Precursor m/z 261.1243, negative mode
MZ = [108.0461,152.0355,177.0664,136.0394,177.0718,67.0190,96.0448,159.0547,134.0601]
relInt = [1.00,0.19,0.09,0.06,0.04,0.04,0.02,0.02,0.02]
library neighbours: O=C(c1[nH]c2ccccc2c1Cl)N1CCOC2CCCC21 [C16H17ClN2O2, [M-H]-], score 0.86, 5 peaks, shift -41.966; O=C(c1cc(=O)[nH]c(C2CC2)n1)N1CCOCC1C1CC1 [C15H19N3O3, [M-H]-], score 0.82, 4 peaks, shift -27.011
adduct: [M-H]-
formula: C14H18N2O3
fragments: 177.0664 C9H9N2O2-, 136.0394 C7H6NO2-, 108.0461 C6H6NO-
smiles: Cc1ccc(C(=O)N2CCOC3CCCC32)c(=O)[nH]1
instrument: Bruker timsTOF Pro 2
collision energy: 40 eV
ccs: 162.5
